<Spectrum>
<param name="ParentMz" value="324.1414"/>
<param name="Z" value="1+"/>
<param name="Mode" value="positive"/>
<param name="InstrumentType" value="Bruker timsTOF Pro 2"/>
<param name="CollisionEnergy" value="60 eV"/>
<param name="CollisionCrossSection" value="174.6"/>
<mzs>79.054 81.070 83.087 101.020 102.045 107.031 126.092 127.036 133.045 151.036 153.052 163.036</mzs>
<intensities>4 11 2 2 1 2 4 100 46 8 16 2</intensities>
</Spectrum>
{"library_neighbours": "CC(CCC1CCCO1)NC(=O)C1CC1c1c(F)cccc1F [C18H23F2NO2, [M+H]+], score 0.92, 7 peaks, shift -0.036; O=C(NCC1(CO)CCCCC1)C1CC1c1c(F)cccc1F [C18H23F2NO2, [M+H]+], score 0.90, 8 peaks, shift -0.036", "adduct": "[M+H]+", "formula": "C17H19F2NO3", "rdbe": "8", "groups": "carboxylic acid; amide; benzene ring; aryl fluoride", "name": "4-[2-(2,6-difluorophenyl)cyclopropaneamido]cyclohexane-1-carboxylic acid", "smiles": "O=C(O)C1CCC(NC(=O)C2CC2c2c(F)cccc2F)CC1"}
